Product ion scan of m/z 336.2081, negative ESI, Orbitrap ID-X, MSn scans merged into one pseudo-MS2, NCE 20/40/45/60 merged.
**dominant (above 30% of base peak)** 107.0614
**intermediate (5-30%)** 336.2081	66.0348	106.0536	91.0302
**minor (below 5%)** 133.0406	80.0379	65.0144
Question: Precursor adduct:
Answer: [M-H]-
Question: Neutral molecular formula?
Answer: C21H27N3O
Question: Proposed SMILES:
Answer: O=C(NCC1(Cc2ccccc2)CCCCC1)C1CC1c1c[nH]cn1
